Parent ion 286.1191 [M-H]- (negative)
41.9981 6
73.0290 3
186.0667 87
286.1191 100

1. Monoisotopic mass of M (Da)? 287.1270
2. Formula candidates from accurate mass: C11H21F3NO2P (+0.6 ppm), C15H17N3O3 (-2.1 ppm), C10H17F4N3O2 (+2.4 ppm), C8H17N9OS (-4.5 ppm); 13 CHNOPSFCl formulas within 5 ppm
3. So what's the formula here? C15H17N3O3
4. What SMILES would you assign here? CC(NC(=O)c1ccc(-n2cccn2)cc1)C(C)C(=O)O
5. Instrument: Orbitrap ID-X
6. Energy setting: NCE 20%
